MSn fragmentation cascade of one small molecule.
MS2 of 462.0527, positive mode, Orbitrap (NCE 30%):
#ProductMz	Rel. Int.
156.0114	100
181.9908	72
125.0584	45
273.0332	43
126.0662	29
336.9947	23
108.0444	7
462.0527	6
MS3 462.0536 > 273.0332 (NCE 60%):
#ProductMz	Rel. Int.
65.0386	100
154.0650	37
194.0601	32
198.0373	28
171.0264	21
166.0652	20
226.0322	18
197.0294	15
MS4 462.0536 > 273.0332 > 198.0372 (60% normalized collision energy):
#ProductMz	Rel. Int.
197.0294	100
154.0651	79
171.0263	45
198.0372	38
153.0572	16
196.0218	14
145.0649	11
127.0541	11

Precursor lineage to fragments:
C18H16N5O6S2+ -(C5H7N3O3S)-> C13H9N2O3S+ -(CHNO3)-> C12H8NS+
{"adduct": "[M+H]+", "formula": "C18H15N5O6S2", "name": "Necrosulfonamide", "smiles": "COc1nccnc1NS(=O)(=O)c1ccc(NC(=O)C=Cc2ccc([N+](=O)[O-])s2)cc1"}
